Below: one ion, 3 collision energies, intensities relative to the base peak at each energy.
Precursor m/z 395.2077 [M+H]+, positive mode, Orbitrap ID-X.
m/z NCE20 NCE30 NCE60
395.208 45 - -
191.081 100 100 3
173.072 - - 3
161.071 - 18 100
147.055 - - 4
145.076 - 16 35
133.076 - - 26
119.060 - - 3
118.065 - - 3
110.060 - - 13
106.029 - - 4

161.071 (C9H9N2O+) becomes the base peak at high energy, while 191.081 (C10H11N2O2+) holds that role at low energy.
FORMULA: C22H26N4O3
SMILES: c1cc(N2CCCC(NC(=O)c3cccnc3N3CCOCC3)C2=O)ccc1C
